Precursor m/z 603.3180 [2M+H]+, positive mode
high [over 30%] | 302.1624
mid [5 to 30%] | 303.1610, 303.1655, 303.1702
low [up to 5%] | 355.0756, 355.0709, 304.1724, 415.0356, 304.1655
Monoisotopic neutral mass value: 301.1539
Top-ranked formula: C15H19N5O2
Major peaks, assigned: 302.1624 C15H20N5O2+
Which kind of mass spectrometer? Bruker timsTOF Pro 2
Collision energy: 20 eV
CCS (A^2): 231.1
